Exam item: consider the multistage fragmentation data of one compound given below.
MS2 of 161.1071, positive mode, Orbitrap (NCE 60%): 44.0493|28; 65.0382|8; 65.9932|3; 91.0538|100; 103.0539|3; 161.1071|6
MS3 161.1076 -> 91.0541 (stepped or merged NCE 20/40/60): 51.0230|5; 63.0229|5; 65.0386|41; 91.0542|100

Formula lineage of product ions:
C10H13N2+ -(C3H6N2)-> C7H7+
1. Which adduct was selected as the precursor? [M+H]+
2. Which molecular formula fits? C10H12N2
3. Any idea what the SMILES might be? c1ccc(CC2=NCCN2)cc1
